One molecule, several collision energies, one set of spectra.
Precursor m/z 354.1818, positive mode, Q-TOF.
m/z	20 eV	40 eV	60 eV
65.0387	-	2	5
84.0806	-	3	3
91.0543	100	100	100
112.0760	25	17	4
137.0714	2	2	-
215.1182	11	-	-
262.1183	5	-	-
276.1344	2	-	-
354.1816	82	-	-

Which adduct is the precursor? [M+H]+. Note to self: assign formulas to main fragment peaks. 215.1182 C13H15N2O+, 112.0760 C6H10NO+, 91.0543 C7H7+. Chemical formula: C20H23N3O3. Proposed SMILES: CN1C(=O)CCCC1C(=O)NCc1ccnc(OCc2ccccc2)c1.
